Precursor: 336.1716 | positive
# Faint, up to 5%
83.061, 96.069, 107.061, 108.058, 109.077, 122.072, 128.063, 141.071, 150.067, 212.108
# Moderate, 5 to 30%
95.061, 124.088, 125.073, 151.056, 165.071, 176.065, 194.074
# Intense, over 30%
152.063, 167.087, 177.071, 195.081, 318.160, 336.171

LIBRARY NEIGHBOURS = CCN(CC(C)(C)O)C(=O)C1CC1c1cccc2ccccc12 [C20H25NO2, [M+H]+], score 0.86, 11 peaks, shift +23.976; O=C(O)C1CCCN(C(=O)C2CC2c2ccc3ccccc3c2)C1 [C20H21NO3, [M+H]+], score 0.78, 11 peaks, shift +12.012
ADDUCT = [M+H]+
CANDIDATE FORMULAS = C14H27Cl2N5 (-0.1 ppm), C20H21N3O2 (+2.8 ppm), C10H19F2N9O2 (+4.0 ppm), C15H21F4N3O (+6.7 ppm), C11H24F3N3O5 (-7.4 ppm); 36 CHNOPSFCl formulas within 10 ppm
FORMULA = C20H21N3O2
PRECURSOR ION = C20H22N3O2+
GROUPS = amide; alcohol; benzene ring; pyrazole
SMILES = Cn1nccc1C(CO)NC(=O)C1CC1c1ccc2ccccc2c1
NAME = rac-(1R,2R)-N-[2-hydroxy-1-(1-methyl-1H-pyrazol-5-yl)ethyl]-2-(naphthalen-2-yl)cyclopropane-1-carboxamide
INSTRUMENT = Bruker timsTOF Pro 2
COLLISION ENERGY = 20/40/60 eV combined
CCS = 193.5
